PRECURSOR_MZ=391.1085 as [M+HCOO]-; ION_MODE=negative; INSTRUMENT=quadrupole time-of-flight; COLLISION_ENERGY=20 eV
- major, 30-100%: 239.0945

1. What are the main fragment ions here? 239.0945 C13H11N4O-
2. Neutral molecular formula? C16H18N4O3S
3. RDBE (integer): 10
4. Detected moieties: sulfone, benzene ring, pyrimidine
5. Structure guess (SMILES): Cc1ccc2c(c1)c1nc(C3CC3)nn1c(=O)n2CCS(C)(=O)=O
